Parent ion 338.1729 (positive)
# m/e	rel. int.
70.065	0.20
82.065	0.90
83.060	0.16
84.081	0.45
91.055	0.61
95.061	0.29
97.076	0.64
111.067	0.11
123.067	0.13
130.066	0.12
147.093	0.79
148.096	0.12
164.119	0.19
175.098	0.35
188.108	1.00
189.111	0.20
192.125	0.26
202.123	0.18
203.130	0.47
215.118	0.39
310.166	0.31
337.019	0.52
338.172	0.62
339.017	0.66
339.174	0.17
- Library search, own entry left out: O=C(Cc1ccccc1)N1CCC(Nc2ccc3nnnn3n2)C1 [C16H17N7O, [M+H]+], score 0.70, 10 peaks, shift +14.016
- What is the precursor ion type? [M+H]+
- Neutral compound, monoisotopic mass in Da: 337.1651
- Formulas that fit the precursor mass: C17H19N7O (+1.5 ppm), C14H20FN7O2 (-1.9 ppm), C15H24N5O2P (-3.4 ppm), C10H24N7O4P (+8.6 ppm); 39 CHNOPSFCl formulas within 10 ppm
- Assigned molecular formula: C17H19N7O
- Which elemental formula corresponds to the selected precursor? C17H20N7O+
- Are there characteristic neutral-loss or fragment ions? 91.055 = benzyl/tropylium, 70.065 = pyrrolinium (proline/pyrrolidine immonium)
- Inferred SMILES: O=C(Cc1ccccc1)N1CCC(CNc2ccc3nnnn3n2)C1
- MS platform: Bruker timsTOF Pro 2
- Energy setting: 20 eV
- CCS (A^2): 175.8
